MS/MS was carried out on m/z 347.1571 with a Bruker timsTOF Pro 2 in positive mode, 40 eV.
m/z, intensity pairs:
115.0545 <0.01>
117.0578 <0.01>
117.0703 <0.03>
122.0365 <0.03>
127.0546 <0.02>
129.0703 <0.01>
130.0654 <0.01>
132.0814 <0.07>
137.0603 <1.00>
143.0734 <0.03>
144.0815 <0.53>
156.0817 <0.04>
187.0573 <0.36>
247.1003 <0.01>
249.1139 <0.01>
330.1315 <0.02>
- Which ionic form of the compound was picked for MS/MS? [M+H]+
- What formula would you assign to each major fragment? 187.0573 C9H9F2O2+; 156.0817 C8H11FNO+; 137.0603 C8H9O2+
- Annotate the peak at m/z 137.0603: C8H9O2+
- Anyone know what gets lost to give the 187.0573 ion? C10H12N2
- Determine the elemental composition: C19H20F2N2O2
- Common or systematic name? {[4-(difluoromethoxy)-3-methoxyphenyl]methyl}[2-(1H-indol-3-yl)ethyl]amine
- What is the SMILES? COc1cc(CNCCc2c[nH]c3ccccc23)ccc1OC(F)F
